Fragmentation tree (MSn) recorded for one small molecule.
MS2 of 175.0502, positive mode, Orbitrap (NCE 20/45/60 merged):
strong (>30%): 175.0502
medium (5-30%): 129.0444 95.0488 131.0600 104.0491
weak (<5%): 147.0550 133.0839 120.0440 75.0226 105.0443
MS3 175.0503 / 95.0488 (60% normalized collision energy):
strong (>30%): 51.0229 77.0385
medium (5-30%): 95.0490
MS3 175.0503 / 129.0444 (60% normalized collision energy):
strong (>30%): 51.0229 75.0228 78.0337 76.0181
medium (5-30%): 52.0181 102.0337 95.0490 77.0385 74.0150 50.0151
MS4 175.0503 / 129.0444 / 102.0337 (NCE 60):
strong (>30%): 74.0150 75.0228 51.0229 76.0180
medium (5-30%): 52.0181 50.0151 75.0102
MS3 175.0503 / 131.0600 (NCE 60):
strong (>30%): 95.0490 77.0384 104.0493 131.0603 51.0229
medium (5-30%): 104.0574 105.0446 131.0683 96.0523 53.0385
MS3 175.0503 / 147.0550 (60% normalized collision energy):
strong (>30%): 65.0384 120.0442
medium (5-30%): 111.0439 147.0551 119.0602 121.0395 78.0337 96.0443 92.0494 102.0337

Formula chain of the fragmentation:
C9H7N2O2+, minus CH2O2 gives C8H5N2+, minus CHN gives C7H4N+
C9H7N2O2+, minus CO2 gives C8H7N2+
C9H7N2O2+, minus CO gives C8H7N2O+
Adduct: [M+H]+
What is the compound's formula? C9H6N2O2
Best-matching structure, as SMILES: O=C(O)c1ccc2nccnc2c1
Title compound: Quinoxaline-6-carboxylic acid
